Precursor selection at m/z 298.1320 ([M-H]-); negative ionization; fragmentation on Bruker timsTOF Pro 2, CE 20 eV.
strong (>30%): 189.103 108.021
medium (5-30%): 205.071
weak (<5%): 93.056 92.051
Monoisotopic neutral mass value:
299.1382
Formulas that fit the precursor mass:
C10H20F3N5S (+0.4 ppm), C13H22N3O3P (-2.0 ppm), C7H19ClFN9O (+2.6 ppm), C14H22ClN3O2 (-2.6 ppm), C15H17N5O2 (+3.5 ppm); 26 CHNOPSFCl formulas within 10 ppm
What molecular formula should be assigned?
C15H17N5O2
Q: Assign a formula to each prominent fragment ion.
205.071 C9H9N4O2-, 189.103 C11H13N2O-, 108.021 C4H2N3O-, 92.051 C6H6N-
Report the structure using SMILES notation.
O=C(Nc1ccccc1)C1CCCN1C(=O)Nc1cn[nH]c1
Proper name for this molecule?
N2-phenyl-N1-(1H-pyrazol-4-yl)pyrrolidine-1,2-dicarboxamide
